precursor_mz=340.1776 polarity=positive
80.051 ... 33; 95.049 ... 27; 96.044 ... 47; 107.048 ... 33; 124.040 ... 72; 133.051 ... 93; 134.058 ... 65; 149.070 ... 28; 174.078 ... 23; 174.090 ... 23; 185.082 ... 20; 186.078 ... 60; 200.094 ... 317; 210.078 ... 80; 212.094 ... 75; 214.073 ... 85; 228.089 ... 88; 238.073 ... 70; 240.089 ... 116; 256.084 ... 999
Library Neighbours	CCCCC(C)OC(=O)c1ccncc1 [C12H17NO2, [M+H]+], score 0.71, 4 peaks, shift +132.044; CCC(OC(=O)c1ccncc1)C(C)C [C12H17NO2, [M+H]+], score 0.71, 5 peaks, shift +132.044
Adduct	[M+H]+
Candidate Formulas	C18H21N5O2 (+2.4 ppm), C10H22F5N5O2 (+2.8 ppm), C17H26ClN3O2 (-3.0 ppm), C16H31Cl2NO2 (-8.4 ppm); 33 CHNOPSFCl formulas within 10 ppm
Formula	C18H21N5O2
Precursor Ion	C18H22N5O2+
Fragments	256.084 C12H10N5O2+; 240.089 C12H10N5O+; 238.073 C12H8N5O+; 228.089 C11H10N5O+; 212.094 C11H10N5+; 210.078 C11H8N5+; 134.058 C8H8NO+; 133.051 C6H5N4+
Groups	methoxy; aniline nitrogen; benzene ring; imidazole; pyrimidine
Smiles	c1cc(Nc2ncnc3c2ncn3C)cc(OC2CCCC2)c1OC
Instrument	Bruker timsTOF Pro 2
Collision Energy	60 eV
Ccs	189.5
